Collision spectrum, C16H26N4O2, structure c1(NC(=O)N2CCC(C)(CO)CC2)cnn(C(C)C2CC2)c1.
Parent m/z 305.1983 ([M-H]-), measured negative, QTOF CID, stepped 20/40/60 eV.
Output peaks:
92.0246 60 C4H2N3-
108.0217 328
150.1019 22 C8H12N3-
176.0800 839 C9H10N3O-
192.1119 72 C10H14N3O-
305.1973 999 C16H25N4O2-
